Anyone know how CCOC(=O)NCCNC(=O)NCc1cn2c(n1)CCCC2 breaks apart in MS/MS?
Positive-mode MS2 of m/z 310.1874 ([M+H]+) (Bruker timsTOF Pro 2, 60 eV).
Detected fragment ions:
80.050 0.024
82.065 0.021
91.055 0.027
93.058 0.023
94.053 0.078
107.061 0.076
108.082 0.046
118.066 0.049
119.061 0.023
120.069 0.102
133.077 0.021
135.093 1.000
